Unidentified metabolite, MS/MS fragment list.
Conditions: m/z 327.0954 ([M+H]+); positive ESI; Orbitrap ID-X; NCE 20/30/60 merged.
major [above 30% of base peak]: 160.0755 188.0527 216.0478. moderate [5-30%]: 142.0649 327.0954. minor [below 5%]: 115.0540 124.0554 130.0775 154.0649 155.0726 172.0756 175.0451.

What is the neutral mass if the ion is [M+H]+? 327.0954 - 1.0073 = 326.0881 Da.
Candidate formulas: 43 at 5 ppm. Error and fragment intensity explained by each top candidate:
C8H13F3N8OS -1.2 ppm, 100%
C10H11FN8O4 -1.9 ppm, 100%
C18H15FN2OS -2.4 ppm, 100%
C13H18N4O2S2 +3.1 ppm, 100%
C10H17ClF2N6S -3.3 ppm, 93%
While C18H15FN2OS and C10H11FN8O4 explain an equal share of the peaks, the assignment goes to C18H15FN2OS (-2.4 ppm, RDBE 12).
Interpreting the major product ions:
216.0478 C12H10NOS+, loss of C6H6FN
188.0527 C11H10NS+, loss of C7H6FNO
142.0649 C10H8N+, loss of C8H8FNOS
Explained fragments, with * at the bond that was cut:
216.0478 *C(=O)CSc1cc(C)c2ccccc2n1
188.0527 *CSc1cc(C)c2ccccc2n1
142.0649 *c1cc(C)c2ccccc2n1
So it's Cc1cc(SCC(=O)Nc2ccccc2F)nc2ccccc12, which fits C18H15FN2OS.
